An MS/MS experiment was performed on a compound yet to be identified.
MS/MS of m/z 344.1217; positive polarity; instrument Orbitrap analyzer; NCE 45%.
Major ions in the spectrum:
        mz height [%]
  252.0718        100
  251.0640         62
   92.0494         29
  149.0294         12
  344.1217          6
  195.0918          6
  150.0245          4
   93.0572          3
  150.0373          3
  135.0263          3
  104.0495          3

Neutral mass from [M+H]+: 344.1217 - 1.0073 = 343.1144 Da.
Candidates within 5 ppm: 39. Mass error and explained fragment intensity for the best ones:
C21H17N3S +0.3 ppm, 100%
C13H13N9O3 +0.8 ppm, 98%
C11H15F2N9S +1.5 ppm, 100%
C8H16F3N9OS -1.9 ppm, 100%
C18H18FN3OS -3.0 ppm, 100%
Parsimony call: C21H17N3S (+0.3 ppm, RDBE 15) beats C11H15F2N9S, which covers the fragments equally but needs more heteroatom kinds.
Major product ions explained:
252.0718 C15H12N2S+, loss of C6H6N
251.0640 C15H11N2S+, loss of C6H7N
93.0572 C6H7N+, loss of C15H11N2S
92.0494 C6H6N+, loss of C15H12N2S
Fragmentation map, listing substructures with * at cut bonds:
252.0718 *n1c(-c2ccccc2)csc1=Nc1ccccc1
251.0640 *n1c(-c2ccccc2)csc1=Nc1ccccc1
93.0572 *Cc1cccnc1
92.0494 *Cc1cccnc1
Verdict: c1ccc(N=c2scc(-c3ccccc3)n2Cc2cccnc2)cc1 (formula C21H17N3S).
